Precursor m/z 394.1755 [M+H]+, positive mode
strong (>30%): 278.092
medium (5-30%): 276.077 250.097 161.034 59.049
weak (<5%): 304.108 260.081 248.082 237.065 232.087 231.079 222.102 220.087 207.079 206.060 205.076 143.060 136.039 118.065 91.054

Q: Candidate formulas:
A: C22H23N3O4 (-1.6 ppm), C22H29ClFNS (-2.8 ppm), C15H28N3O7P (+4.4 ppm); 46 CHNOPSFCl formulas within 5 ppm
Q: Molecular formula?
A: C22H23N3O4
Q: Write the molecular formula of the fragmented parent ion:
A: C22H24N3O4+
Q: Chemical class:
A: Organoheterocyclic compounds > Diazanaphthalenes > Benzodiazines
Q: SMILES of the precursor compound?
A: C#Cc1cccc(Nc2ncnc3cc(OCCOC)c(OCCOC)cc23)c1
Q: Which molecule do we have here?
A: Erlotinib
Q: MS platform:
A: Orbitrap ID-X
Q: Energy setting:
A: NCE 60%
